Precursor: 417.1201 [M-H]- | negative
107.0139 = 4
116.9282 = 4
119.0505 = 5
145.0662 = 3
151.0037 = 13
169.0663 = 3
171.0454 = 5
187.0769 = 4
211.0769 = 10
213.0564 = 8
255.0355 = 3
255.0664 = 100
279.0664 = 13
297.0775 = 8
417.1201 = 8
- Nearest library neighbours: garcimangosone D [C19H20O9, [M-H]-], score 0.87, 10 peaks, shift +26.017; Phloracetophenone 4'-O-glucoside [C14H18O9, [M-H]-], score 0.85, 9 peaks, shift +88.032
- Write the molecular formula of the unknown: C21H22O9
- MS2 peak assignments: 279.0664 C17H11O4-; 255.0664 C15H11O4-; 151.0037 C7H3O4-
- Is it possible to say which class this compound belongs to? Phenylpropanoids and polyketides > Flavonoids
- Classify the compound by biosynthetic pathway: Shikimates and Phenylpropanoids / Flavonoids
- Structure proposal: O=C1CC(c2ccccc2)Oc2cc(OC3OC(CO)C(O)C(O)C3O)cc(O)c21
- Name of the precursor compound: Pinocembrin-7-O-D-glucoside
- MS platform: Orbitrap ID-X
- Collision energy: merged NCE 20/30/60
